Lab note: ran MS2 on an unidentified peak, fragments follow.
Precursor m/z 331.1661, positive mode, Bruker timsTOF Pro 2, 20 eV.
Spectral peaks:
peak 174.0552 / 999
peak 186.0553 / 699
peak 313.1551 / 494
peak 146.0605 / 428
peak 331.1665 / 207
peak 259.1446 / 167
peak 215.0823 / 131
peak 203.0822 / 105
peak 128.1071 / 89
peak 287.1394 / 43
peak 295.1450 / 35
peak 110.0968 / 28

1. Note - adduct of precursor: [M+H]+
2. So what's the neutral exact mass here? 330.1580
3. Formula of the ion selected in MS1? C18H23N2O4+
4. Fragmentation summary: 313.1551 C18H21N2O3+; 259.1446 C15H19N2O2+; 186.0553 C11H8NO2+; 174.0552 C10H8NO2+; 146.0605 C9H8NO+
5. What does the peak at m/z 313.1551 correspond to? C18H21N2O3+
6. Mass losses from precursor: H2O (water) to 313.1551
7. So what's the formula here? C18H22N2O4
8. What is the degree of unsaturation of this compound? 9
9. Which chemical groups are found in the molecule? amide; alcohol; benzene ring
10. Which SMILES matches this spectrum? Cc1ccc(-c2ocnc2C(=O)NCC(O)C2CCOCC2)cc1
